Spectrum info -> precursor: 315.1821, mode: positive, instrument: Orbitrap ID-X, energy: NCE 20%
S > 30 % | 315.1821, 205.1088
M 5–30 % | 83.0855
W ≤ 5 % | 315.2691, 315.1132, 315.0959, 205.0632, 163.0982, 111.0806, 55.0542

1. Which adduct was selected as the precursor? [M+H]+
2. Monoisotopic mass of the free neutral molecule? 314.1743
3. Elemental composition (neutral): C17H22N4O2
4. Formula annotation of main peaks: 205.1088 C10H13N4O+; 83.0855 C6H11+
5. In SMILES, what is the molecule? Cc1cc(C)c(-c2noc(C)n2)c(NC(=O)C2CCCCC2)n1
6. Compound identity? N-[4,6-DIMETHYL-3-(5-METHYL-1,2,4-OXADIAZOL-3-YL)PYRIDIN-2-YL]CYCLOHEXANECARBOXAMIDE
